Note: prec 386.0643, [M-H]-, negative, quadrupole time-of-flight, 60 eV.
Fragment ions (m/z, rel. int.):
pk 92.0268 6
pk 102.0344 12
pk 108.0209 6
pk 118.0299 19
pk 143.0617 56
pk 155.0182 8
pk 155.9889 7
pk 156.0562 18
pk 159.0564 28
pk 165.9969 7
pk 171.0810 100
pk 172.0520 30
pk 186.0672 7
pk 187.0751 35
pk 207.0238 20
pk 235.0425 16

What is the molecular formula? C18H17N3O3S2
Structure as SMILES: Cn1cc(NC(=O)c2ccccc2Sc2ccc(S(C)(=O)=O)cc2)cn1
